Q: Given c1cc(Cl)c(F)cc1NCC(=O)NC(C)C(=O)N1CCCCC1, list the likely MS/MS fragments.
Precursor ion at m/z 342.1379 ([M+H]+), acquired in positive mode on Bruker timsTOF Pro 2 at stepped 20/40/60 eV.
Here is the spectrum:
big peaks [over 30%]: 86.097 158.018
mid-size peaks [5 to 30%]: 157.135 229.054
small peaks [up to 5%]: 95.029 122.041 123.048 129.999 257.050 342.138
